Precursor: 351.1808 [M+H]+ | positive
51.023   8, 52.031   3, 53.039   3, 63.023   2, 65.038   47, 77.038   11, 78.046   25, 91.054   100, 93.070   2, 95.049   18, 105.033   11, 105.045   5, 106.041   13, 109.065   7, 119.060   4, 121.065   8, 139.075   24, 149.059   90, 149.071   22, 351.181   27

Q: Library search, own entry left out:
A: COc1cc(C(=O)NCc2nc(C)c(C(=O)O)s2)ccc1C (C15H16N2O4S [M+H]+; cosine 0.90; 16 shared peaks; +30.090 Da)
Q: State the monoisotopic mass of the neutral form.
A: 350.1743
Q: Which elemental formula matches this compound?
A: C20H22N4O2
Q: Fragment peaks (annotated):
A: 149.059 C9H9O2+, 121.065 C8H9O+, 106.041 C7H6O+, 105.033 C7H5O+, 91.054 C7H7+, 78.046 C6H6+, 77.038 C6H5+, 51.023 C4H3+
Q: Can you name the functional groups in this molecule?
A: amide; methoxy; benzene ring; pyridine; pyrrolidine; imidazole
Q: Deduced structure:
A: COc1cc(C(=O)N2CCC(c3nc4cccnc4n3C)C2)ccc1C
Q: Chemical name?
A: 1-(3-METHOXY-4-METHYLBENZOYL)-3-{3-METHYL-3H-IMIDAZO[4,5-B]PYRIDIN-2-YL}PYRROLIDINE
Q: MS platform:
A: Orbitrap ID-X, MSn scans merged into one pseudo-MS2
Q: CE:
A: NCE 20/30/40/45/60 merged
